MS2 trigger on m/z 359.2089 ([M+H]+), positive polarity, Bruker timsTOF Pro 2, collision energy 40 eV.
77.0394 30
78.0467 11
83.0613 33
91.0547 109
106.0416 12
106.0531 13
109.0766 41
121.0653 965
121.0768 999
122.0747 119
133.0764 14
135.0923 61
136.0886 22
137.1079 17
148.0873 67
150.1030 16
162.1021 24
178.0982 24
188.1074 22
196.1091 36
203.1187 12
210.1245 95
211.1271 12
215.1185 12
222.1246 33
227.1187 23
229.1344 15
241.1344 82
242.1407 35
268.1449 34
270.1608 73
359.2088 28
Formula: C19H26N4O3
Fragments: 122.0747 C8H10O+; 121.0768 C7H9N2+; 121.0653 C8H9O+
Groups: amide, methoxy, tertiary amine, benzene ring, pyrrolidine, imidazole
Name: 2-methoxy-N-[(3S,4R)-1-[(3-methoxyphenyl)methyl]-4-(1-methyl-1H-imidazol-2-yl)pyrrolidin-3-yl]acetamide
Smiles: COCC(=O)NC1CN(Cc2cccc(OC)c2)CC1c1nccn1C
